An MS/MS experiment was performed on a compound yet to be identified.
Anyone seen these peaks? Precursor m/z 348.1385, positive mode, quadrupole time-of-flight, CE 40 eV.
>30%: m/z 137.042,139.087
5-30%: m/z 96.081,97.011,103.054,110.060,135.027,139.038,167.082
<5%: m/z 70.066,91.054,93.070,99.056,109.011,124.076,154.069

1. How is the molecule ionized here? [M+H]+
2. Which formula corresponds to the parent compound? C17H21N3O3S
3. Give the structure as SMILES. CC1(C2CC2)NC(=O)N(CC(=O)N2CCCC2c2ccsc2)C1=O
4. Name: 5-cyclopropyl-5-methyl-3-{2-oxo-2-[2-(thiophen-3-yl)pyrrolidin-1-yl]ethyl}imidazolidine-2,4-dione
